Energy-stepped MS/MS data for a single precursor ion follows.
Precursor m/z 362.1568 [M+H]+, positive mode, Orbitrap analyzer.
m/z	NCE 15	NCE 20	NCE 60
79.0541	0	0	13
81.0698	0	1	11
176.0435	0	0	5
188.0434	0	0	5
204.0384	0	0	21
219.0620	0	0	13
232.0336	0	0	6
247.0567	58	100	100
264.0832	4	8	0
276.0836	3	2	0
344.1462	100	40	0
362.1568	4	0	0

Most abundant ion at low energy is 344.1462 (C20H20F2NO2+); at high energy it is 247.0567 (C14H9F2O2+).
Fragments: 344.1462 C20H20F2NO2+; 247.0567 C14H9F2O2+; 219.0620 C13H9F2O+; 204.0384 C12H6F2O+; 81.0698 C6H9+; 79.0541 C6H7+
Formula: C20H21F2NO3
Name: 2',3-difluoro-N-[2-(1-hydroxycyclobutyl)ethyl]-4'-methoxy-[1,1'-biphenyl]-4-carboxamide
Smiles: COc1ccc(-c2ccc(C(=O)NCCC3(O)CCC3)c(F)c2)c(F)c1
